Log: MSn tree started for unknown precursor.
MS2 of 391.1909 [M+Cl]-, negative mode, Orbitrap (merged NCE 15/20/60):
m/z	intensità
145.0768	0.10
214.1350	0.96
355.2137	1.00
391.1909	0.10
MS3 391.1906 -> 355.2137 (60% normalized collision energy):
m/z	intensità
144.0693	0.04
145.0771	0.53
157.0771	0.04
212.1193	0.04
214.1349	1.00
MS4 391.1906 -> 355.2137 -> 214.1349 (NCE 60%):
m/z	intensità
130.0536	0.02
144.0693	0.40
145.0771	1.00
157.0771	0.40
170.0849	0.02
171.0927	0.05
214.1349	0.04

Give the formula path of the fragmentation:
C20H28ClN4O2- -(ClH)-> C20H27N4O2- -(C7H11NO2)-> C13H16N3-
1. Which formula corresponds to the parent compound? C20H28N4O2
2. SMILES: CCNC(=O)CCCC(=O)N1CCCC(c2nc3ccc(C)cc3[nH]2)C1
